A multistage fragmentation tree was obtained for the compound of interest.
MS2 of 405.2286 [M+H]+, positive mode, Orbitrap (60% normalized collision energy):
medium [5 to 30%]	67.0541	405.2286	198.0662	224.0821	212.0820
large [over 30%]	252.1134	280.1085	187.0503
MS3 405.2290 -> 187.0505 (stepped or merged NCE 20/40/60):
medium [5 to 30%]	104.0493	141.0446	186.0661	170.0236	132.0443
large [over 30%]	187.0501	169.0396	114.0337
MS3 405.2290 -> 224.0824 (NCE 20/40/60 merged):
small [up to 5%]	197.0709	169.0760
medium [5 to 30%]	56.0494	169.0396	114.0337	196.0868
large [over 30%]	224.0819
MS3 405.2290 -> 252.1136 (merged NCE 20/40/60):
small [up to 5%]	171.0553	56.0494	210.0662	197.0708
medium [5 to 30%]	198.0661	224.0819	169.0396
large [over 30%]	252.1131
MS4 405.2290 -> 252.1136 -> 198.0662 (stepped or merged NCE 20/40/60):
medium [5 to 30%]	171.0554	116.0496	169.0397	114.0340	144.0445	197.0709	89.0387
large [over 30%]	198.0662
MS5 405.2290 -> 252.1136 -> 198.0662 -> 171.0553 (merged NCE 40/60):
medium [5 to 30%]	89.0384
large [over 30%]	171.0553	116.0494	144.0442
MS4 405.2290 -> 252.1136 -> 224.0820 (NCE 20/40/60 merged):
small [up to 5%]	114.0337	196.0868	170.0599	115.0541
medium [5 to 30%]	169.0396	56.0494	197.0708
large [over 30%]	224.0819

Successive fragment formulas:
C24H29N4O2+ -(C11H19NO)-> C13H10N3O+
C24H29N4O2+ -(C9H15NO)-> C15H14N3O+ -(C4H6)-> C11H8N3O+ -(CHN)-> C10H7N2O+
C24H29N4O2+ -(C9H15NO)-> C15H14N3O+ -(C2H4)-> C13H10N3O+
FORMULA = C24H28N4O2
SMILES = O=C(NCCC1=CCCCC1)C1CCCN(c2ncnc3c2oc2ccccc23)C1
